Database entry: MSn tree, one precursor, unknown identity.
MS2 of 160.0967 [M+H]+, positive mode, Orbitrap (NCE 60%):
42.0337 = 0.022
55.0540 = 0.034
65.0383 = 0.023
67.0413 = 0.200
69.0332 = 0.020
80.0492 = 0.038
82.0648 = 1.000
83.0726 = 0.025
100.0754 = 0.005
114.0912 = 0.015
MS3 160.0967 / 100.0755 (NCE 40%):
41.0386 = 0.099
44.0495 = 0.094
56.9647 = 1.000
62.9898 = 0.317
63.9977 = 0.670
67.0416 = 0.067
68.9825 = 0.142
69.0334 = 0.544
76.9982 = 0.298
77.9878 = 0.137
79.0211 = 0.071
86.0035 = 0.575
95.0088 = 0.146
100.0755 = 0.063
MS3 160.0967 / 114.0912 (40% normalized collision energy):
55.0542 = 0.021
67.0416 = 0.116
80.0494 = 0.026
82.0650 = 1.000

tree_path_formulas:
C7H14NO3+, minus C2H4O2 gives C5H10NO+
C7H14NO3+, minus CH2O2 gives C6H12NO+
Suggest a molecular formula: C7H13NO3
Likely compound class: Organic acids and derivatives > Carboxylic acids and derivatives
How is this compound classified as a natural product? Alkaloids / Ornithine alkaloids / Pyrrolidine alkaloids
Which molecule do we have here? (2S,4S)-4-Methoxy-1-methylpyrrolidine-2-carboxylic acid
What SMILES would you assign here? COC1CC(C(=O)O)N(C)C1
Documented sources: Petiveria alliacea
